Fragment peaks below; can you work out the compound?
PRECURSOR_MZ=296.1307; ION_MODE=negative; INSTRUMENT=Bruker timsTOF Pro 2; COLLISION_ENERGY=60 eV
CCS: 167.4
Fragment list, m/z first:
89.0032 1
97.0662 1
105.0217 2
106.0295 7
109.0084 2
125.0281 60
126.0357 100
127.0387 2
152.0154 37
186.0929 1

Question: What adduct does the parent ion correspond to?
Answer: [M-H]-
Question: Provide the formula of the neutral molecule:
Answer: C15H20FNO4
Question: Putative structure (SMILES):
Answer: C(C(=O)Nc1ccc(F)cc1OCC)C(C)(C)CC(=O)O
